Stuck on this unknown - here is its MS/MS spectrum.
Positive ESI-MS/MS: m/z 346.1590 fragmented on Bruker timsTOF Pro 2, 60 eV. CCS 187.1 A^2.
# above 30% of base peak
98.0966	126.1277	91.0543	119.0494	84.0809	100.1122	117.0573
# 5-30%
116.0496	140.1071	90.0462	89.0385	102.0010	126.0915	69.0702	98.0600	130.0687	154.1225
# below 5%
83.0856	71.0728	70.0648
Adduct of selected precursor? [M+NH4]+. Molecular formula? C15H21FN2O3S. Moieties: amide, sulfonamide, benzene ring, aryl fluoride. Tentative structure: CC(C)CCN(C(=O)c1cc(S(N)(=O)=O)ccc1F)C1CC1. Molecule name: N-cyclopropyl-2-fluoro-N-(3-methylbutyl)-5-sulfamoylbenzamide.
